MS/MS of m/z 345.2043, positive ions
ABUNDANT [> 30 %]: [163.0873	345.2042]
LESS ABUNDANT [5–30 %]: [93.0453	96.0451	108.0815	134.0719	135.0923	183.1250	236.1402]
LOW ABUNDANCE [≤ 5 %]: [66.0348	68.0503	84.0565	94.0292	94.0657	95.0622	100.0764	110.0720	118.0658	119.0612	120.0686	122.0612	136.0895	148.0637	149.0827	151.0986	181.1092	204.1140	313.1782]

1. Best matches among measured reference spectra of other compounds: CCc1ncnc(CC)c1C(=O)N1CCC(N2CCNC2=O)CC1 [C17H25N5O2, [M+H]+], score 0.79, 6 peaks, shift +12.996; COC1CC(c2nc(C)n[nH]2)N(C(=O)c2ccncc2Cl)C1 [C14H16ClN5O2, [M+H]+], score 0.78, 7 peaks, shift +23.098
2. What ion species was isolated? [M+H]+
3. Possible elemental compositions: C17H24N6O2 (+2.8 ppm), C13H29FN2O7 (+3.3 ppm), C12H24F4N6O (+6.5 ppm); 38 CHNOPSFCl formulas within 10 ppm
4. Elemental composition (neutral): C17H24N6O2
5. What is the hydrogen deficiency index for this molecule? 9
6. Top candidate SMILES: COC1CC(c2nc(C)n[nH]2)N(C(=O)c2cnc(C(C)C)nc2C)C1
7. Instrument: Bruker timsTOF Pro 2
8. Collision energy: 20/40/60 eV combined
9. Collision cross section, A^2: 182.8
